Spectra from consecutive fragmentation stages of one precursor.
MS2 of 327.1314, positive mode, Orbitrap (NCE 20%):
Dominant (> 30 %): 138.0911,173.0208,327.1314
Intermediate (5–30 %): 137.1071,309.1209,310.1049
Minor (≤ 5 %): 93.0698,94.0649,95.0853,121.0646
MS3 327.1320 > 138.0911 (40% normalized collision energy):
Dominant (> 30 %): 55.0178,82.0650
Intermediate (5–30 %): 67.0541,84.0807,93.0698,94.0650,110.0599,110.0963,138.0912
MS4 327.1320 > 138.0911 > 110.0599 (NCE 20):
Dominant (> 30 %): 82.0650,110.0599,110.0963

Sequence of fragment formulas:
C16H18F3N2O2+ -(C8H6F3NO)-> C8H12NO+ -(C2H4)-> C6H8NO+
1. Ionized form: [M+H]+
2. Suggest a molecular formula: C16H17F3N2O2
3. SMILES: O=C1CCC(NC(=O)c2cccc(C(F)F)c2F)C2(CCC2)N1
4. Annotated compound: 3-(difluoromethyl)-2-fluoro-N-{6-oxo-5-azaspiro[3.5]nonan-9-yl}benzamide
